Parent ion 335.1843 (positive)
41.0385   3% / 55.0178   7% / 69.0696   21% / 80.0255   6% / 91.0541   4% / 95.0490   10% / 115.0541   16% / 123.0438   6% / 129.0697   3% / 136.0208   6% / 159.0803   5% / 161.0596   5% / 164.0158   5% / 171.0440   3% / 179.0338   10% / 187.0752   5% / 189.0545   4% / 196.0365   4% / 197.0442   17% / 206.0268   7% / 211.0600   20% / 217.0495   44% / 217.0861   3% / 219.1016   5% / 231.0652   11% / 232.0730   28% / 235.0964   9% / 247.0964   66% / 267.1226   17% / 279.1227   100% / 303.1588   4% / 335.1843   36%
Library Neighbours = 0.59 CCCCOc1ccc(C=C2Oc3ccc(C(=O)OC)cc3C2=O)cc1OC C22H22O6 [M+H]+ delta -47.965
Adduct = [M+H]+
Candidate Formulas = C20H27FOS (+1.1 ppm), C13H19FN10 (-2.4 ppm), C19H26O5 (-3.0 ppm); 14 CHNOPSFCl formulas within 5 ppm
Formula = C19H26O5
Smiles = COC(=O)c1c2c(c(OC)c3c1CCC(C)(C)O3)OC(C)(C)CC2
Name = methyl 10-methoxy-2,2,8,8-tetramethyl-3,4,7,8-tetrahydro-2H,6H-pyrano[3,2-g]chromene-5-carboxylate
Instrument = Orbitrap ID-X, MSn scans merged into one pseudo-MS2
Collision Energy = stepped or merged NCE 20/30/40/60
